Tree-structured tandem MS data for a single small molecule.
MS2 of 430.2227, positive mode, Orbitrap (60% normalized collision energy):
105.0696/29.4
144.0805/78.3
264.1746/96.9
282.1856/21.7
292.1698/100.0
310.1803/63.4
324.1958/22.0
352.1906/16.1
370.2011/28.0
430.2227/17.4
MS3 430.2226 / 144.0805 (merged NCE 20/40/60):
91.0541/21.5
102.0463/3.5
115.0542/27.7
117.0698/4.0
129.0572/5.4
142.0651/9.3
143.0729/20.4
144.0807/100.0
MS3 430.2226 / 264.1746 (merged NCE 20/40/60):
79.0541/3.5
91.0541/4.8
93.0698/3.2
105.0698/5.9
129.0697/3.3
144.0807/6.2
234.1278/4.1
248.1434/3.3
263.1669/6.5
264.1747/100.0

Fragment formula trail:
C24H32NO6+, minus C5H10O6 gives C19H22N+
{"adduct": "[M+H]+", "formula": "C24H31NO6", "class": "Prenol lipids", "name": "Guan-fu base A", "smiles": "C=C1CC23CC4C5C6(C)CC(OC(C)=O)CC57C2C(O)C1C(OC(C)=O)C3(O)C7N4C6"}
